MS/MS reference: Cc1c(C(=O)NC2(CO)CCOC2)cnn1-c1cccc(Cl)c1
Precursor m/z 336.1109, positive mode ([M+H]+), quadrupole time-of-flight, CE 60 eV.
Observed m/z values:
219.033/100 C11H8ClN2O+; 111.000/50 C6H4Cl+; 152.027/45; 155.061/35 C10H7N2+; 150.011/31; 164.027/30; 156.068/28 C10H8N2+; 184.064/25
Collision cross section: 183.4
